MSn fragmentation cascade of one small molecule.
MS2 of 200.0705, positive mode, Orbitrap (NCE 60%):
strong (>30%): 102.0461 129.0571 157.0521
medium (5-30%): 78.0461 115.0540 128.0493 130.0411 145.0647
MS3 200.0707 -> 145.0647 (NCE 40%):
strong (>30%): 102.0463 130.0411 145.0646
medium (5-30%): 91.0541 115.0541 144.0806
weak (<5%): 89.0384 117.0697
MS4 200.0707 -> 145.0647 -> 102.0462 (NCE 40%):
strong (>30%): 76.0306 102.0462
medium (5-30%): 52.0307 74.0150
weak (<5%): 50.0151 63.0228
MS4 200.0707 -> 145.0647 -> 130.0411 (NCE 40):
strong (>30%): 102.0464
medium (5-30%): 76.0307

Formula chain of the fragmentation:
C12H10NO2+ -(C2HNO)-> C10H9O+ -(C2H3O)-> C8H6+
C12H10NO2+ -(C2HNO)-> C10H9O+ -(CH3)-> C9H6O+
What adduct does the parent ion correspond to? [M+H-H2O]+. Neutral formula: C12H11NO3. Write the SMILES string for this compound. COc1cccc(-c2c[nH]cc2C(=O)O)c1.
